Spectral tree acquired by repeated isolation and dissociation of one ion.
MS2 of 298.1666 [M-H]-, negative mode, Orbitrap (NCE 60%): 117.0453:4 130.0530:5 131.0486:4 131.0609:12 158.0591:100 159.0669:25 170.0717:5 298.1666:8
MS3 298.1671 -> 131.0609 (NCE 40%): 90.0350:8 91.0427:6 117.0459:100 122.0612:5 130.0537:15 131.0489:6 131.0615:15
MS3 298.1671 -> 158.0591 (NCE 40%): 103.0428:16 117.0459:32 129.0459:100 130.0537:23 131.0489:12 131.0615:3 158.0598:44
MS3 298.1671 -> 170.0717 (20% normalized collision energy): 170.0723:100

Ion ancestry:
C16H20N5O- -(C8H14NO)-> C8H6N4-
formula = C16H21N5O
smiles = O=C(CCC1CCNCC1)Nc1ccc(-c2ncn[nH]2)cc1
